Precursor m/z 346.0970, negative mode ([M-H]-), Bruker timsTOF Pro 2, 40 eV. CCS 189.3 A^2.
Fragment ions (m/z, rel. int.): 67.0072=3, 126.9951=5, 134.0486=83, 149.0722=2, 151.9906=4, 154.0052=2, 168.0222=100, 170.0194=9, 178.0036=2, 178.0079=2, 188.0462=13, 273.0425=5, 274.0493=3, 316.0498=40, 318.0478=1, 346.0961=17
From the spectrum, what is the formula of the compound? C17H18ClN3O3
Name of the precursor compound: N-[(3-chloro-4-methoxyphenyl)methyl]-2-cyclopropyl-N-methyl-6-oxo-1,6-dihydropyrimidine-4-carboxamide
Molecular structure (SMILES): COc1ccc(CN(C)C(=O)c2cc(=O)[nH]c(C3CC3)n2)cc1Cl
